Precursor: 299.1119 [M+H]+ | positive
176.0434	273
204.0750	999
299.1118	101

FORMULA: C13H13F3N4O
FRAGMENTS: 204.0750 C8H9F3N3+; 176.0434 C6H5F3N3+
SMILES: CCN(C(=O)c1ccn(CC(F)(F)F)n1)c1ccncc1
INSTRUMENT: Bruker timsTOF Pro 2
COLLISION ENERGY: 20 eV
CCS: 163.3
